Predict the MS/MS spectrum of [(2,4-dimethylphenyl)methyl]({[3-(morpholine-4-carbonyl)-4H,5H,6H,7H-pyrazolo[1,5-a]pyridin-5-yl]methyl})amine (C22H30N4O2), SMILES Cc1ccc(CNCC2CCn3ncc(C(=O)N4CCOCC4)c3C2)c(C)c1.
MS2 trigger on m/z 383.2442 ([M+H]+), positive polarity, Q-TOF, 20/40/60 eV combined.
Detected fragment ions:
Large: 119.0862 [C9H11+] 383.2447 [C22H31N4O2+] | Medium: 91.0548 [C7H7+] 296.1769 [C18H22N3O+] | Small: 117.0704 [C9H9+] 161.0719 [C9H9N2O+] 178.0984 [C9H12N3O+] 265.1671 [C13H21N4O2+]
